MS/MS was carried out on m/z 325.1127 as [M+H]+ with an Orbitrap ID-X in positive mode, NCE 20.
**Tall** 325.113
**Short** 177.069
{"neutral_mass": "324.1056", "precursor_ion": "C14H18FN4O2S+", "formula": "C14H17FN4O2S", "rdbe": "8", "groups": "sulfonamide, benzene ring, pyrrolidine, pyrimidine, aryl fluoride", "smiles": "CN(C1CCN(c2ncnc3ccc(F)cc23)C1)S(C)(=O)=O"}
